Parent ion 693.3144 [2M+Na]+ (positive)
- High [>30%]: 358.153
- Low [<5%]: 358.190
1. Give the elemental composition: C20H21N3O2
2. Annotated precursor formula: C40H42N6NaO4+
3. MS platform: Bruker timsTOF Pro 2
4. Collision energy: 60 eV
5. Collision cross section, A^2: 277.0
